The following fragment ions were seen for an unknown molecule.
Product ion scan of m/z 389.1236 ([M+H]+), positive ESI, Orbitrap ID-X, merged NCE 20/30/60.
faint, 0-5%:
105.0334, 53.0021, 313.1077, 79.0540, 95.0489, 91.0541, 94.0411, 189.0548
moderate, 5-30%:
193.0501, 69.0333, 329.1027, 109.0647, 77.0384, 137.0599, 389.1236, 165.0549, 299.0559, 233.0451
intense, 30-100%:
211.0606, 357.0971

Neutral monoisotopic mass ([M+H]+): 389.1236 - 1.0073 = 388.1163 Da
5 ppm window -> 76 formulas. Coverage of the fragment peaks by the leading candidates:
C11H22F2N6O3S2 +0.1 ppm, 96%
C13H20N6O6S -0.5 ppm, 100%
C20H20O8 +1.3 ppm, 100%
C18H22F2O5S +1.9 ppm, 99%
Tie-break: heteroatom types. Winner C20H20O8 (+1.3 ppm, RDBE 11); runner-up C13H20N6O6S needs more element kinds.
Main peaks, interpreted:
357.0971 C19H17O7+, loss of methanol (CH4O)
329.1027 C18H17O6+, loss of C2H4O2
211.0606 C10H11O5+, loss of C10H10O3
193.0501 C10H9O4+, loss of C10H12O4
137.0599 C8H9O2+, loss of C12H12O6
109.0647 C7H9O+, loss of C13H12O7
77.0384 C6H5+, loss of C14H16O8; phenyl
Which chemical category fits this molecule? Organic oxygen compounds > Organooxygen compounds > Carbonyl compounds
Known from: Talaromyces pinophilus
Solution: 3-O-methylfunicone (C20H20O8), SMILES CC=Cc1occ(C(=O)c2c(OC)cc(OC)cc2C(=O)OC)c(=O)c1OC.
